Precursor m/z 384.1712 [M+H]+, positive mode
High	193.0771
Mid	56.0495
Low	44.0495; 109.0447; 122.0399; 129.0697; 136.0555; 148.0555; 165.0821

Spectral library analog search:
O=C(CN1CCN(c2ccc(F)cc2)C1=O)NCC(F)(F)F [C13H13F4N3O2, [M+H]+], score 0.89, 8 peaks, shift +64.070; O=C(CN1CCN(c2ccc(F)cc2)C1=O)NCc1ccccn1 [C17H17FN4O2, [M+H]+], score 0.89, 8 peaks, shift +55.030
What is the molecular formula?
C21H22FN3O3
Label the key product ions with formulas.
193.0771 C10H10FN2O+; 122.0399 C7H5FN+; 56.0495 C3H6N+
Degree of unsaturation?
12
Moieties:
amide, urea, benzene ring, aryl fluoride
2D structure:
c1ccc2c(c1)COC(CNC(=O)CN1CCN(c3ccc(F)cc3)C1=O)C2
Instrument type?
Orbitrap ID-X
CE:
60% (normalized)
